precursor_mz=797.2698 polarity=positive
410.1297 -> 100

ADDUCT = [2M+Na]+
FORMULA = C20H19F2N3O3
PRECURSOR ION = C40H38F4N6NaO6+
INSTRUMENT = Bruker timsTOF Pro 2
COLLISION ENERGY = 40 eV
CCS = 253.9
